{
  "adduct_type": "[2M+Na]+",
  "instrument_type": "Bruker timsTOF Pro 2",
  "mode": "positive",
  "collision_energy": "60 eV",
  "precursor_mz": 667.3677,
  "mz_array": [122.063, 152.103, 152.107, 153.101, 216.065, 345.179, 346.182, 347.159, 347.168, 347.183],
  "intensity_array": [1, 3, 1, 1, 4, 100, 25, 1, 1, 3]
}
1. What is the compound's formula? C17H26N2O4
2. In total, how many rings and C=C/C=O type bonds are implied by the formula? 6
3. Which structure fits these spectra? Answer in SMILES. C1CCN(C(=O)NCCc2ccc(O)c(OC)c2)CCC1OC
